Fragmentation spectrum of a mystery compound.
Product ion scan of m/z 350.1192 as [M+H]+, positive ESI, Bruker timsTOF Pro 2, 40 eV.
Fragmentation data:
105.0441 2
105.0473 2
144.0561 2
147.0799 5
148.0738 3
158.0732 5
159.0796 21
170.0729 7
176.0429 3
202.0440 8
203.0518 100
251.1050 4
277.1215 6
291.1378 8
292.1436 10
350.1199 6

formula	C17H15N7S
smiles	Cc1cc(Sc2nc3nc(C)cc(C)n3n2)nc(-c2cccnc2)n1
